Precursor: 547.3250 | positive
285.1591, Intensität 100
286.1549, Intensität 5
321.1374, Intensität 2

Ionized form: [2M+Na]+
From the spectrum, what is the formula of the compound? C15H22N2O2
In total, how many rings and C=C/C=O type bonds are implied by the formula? 6
Which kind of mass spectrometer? Bruker timsTOF Pro 2
CE: 40 eV
CCS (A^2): 236.6
